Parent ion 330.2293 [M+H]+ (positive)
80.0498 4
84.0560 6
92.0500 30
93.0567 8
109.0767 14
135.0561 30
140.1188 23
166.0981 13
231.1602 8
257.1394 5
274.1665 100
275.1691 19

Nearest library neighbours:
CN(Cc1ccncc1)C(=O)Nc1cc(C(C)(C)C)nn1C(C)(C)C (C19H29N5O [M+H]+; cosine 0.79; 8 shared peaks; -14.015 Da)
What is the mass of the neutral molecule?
329.2216
Provide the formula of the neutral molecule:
C18H27N5O
What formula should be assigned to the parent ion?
C18H28N5O+
Compound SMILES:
CC(C)(C)c1cc(NC(=O)NCc2cccnc2)n(C(C)(C)C)n1
Which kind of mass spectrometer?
Bruker timsTOF Pro 2
CE:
stepped 20/40/60 eV
CCS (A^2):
187.1
